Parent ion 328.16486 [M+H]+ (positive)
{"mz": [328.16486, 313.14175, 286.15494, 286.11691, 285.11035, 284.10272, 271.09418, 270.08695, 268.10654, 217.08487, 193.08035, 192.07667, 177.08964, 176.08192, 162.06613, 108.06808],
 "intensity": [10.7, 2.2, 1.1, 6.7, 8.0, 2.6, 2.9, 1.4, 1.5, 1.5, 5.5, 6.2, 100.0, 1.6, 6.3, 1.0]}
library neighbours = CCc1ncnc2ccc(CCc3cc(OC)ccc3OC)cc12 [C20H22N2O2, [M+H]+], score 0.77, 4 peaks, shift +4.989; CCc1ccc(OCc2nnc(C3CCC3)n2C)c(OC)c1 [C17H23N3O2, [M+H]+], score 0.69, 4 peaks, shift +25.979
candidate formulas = C15H25ClF3NO (-0.3 ppm), C13H21F4N3O2 (+1.8 ppm), C18H21N3O3 (-2.2 ppm); 18 CHNOPSFCl formulas within 5 ppm
formula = C18H21N3O3
fragments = 286.11691 C15H16N3O3+; 285.11035 C15H15N3O3+; 177.08964 C9H11N3O+
smiles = CCCOc1cccc(Oc2cc3c(cc2N)n(C)c(=O)n3C)c1
instrument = Orbitrap ID-X
collision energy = NCE 45%
